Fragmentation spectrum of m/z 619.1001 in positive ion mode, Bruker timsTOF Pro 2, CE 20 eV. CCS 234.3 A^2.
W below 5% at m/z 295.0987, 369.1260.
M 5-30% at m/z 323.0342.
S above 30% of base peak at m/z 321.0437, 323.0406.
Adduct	[2M+Na]+
Formula	C13H15ClN2O2S
